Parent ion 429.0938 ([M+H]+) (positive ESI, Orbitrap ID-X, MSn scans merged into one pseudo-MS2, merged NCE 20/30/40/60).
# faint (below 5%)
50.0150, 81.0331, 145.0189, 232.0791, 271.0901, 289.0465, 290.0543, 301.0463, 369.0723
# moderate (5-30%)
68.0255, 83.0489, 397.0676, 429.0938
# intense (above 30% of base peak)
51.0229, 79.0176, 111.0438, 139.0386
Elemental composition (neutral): C21H20N2O4S2
Proposed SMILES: COC(=O)c1ccc(CSc2nc3c(c(=O)n2-c2cc(C)cc(C)c2)SCC3)o1
